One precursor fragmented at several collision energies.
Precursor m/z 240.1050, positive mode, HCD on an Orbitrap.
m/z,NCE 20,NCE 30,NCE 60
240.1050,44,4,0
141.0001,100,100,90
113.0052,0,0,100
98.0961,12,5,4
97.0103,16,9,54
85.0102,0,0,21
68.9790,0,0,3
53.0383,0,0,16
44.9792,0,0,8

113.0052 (C5H5OS+) becomes the base peak at high energy, while 141.0001 (C6H5O2S+) holds that role at low energy.
adduct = [M+H]+
formula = C12H17NO2S
smiles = CC1CCCCN1Cc1ccc(C(=O)O)s1
